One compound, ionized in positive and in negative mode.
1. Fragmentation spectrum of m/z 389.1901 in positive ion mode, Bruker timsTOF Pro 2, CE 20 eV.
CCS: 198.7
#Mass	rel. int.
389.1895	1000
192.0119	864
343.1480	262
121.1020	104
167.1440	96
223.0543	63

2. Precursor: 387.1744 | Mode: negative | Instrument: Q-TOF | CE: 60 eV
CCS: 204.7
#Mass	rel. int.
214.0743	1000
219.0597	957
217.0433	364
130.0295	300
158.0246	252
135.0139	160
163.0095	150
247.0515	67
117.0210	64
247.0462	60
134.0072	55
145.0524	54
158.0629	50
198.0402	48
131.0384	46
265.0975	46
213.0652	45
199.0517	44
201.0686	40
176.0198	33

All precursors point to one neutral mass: 388.1828 from 389.1901 as [M+H]+, 388.1817 from 387.1744 as [M-H]-.
Give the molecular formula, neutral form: C21H28N2O3S. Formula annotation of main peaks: from the [M+H]+ precursor, 343.1480 C19H23N2O2S+, 192.0119 C9H6NO2S+, 167.1440 C11H19O+, 121.1020 C9H13+. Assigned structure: CCOC1CC(N(C)C(=O)c2ccc3c(c2)NC(=O)CS3)C12CCCCC2.
